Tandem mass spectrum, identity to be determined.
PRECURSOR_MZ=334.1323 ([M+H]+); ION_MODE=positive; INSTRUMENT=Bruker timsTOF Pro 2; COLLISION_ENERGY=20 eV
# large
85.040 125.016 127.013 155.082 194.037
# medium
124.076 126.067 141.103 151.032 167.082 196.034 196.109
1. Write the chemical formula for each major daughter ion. 194.037 C10H9ClNO+; 155.082 C7H11N2O2+; 151.032 C9H8Cl+; 125.016 C7H6Cl+; 85.040 C3H5N2O+
2. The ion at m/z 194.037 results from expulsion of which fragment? C7H12N2O
3. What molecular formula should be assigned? C17H20ClN3O2
4. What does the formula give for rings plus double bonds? 9
5. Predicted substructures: urea, benzene ring, aryl chloride
6. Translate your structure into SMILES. Cc1noc(C(C)C)c1NC(=O)N1CCC1c1ccc(Cl)cc1
7. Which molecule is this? 2-(4-chlorophenyl)-N-[3-methyl-5-(propan-2-yl)-1,2-oxazol-4-yl]azetidine-1-carboxamide
